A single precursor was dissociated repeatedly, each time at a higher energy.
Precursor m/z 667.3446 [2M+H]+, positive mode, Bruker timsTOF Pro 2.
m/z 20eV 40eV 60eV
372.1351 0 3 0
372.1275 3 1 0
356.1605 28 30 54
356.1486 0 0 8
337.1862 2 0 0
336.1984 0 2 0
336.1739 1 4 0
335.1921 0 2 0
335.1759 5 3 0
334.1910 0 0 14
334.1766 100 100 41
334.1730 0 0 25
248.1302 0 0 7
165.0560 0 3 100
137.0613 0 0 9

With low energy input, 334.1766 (C17H24N3O4+) is the prominent product ion; with high energy input, 165.0560 (C9H9O3+) is.
formula	C17H23N3O4
smiles	COc1cc(OC)cc(C(=O)N2CCCC(N3CCNC3=O)C2)c1
name	1-[1-(3,5-dimethoxybenzoyl)piperidin-3-yl]imidazolidin-2-one
